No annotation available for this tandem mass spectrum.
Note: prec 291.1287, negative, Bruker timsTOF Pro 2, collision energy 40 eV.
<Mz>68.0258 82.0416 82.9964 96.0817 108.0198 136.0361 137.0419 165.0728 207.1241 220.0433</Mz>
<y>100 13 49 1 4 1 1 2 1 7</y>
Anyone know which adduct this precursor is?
[M-H]-
Chemical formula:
C14H20N4OS
Best-matching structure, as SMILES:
CCC(CC)C(NC(=O)Cn1cncn1)c1cccs1
Can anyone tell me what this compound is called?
N-[2-ethyl-1-(thiophen-2-yl)butyl]-2-(1H-1,2,4-triazol-1-yl)acetamide
